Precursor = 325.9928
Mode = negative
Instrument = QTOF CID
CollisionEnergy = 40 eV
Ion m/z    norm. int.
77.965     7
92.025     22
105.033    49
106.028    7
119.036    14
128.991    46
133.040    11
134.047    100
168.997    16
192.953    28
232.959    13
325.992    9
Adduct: [M-H]-
Formula: C11H7ClFN5O2S
Smiles: c12ncccn1nc(NS(=O)(=O)c1cc(F)ccc1Cl)n2
